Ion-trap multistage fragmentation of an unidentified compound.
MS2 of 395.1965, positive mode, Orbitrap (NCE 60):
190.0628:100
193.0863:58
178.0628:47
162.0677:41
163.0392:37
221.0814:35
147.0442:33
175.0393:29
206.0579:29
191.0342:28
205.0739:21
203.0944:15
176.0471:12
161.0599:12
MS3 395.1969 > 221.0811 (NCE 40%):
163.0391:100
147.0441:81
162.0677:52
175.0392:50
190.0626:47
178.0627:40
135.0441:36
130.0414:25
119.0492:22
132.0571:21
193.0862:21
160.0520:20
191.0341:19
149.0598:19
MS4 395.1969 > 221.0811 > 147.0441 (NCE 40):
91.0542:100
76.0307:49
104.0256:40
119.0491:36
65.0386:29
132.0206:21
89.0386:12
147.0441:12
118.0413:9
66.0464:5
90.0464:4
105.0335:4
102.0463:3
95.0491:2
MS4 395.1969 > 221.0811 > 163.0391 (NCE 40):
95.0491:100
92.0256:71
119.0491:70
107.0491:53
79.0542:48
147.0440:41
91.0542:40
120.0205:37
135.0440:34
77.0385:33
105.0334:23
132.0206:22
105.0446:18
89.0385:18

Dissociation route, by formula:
C23H27N2O4+ -(C11H14N2)-> C12H13O4+ -(C3H6O2)-> C9H7O2+
C23H27N2O4+ -(C11H14N2)-> C12H13O4+ -(C3H6O)-> C9H7O3+
1. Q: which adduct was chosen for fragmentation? [M+H]+
2. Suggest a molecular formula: C23H26N2O4
3. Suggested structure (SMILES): COc1cc(C=CC(=O)NCCn2c(C)cc3ccccc32)cc(OC)c1OC
4. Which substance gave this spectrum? TG4-155
